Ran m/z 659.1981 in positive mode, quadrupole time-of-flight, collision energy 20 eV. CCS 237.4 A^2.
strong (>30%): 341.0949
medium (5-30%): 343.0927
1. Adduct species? [2M+Na]+
2. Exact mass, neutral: 318.1050
3. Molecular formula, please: C13H19FN2O4S
4. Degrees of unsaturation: 5
